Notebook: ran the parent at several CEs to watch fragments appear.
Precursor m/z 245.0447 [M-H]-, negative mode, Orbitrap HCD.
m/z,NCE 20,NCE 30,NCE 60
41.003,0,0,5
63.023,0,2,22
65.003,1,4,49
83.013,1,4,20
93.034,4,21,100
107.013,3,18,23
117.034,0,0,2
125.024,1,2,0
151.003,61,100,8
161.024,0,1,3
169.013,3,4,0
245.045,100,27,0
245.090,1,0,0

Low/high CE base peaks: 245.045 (C13H9O5-) / 93.034 (C6H5O-).
Q: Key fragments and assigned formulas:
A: 151.003 C7H3O4-; 107.013 C6H3O2-; 93.034 C6H5O-; 63.023 C5H3-
Q: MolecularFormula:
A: C13H10O5
Q: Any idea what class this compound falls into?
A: Benzene and substituted derivatives
Q: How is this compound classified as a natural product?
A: Polyketides; Phloroglucinols
Q: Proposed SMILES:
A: O=C(c1ccc(O)cc1)c1c(O)cc(O)cc1O
Q: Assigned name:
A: iriflophenone
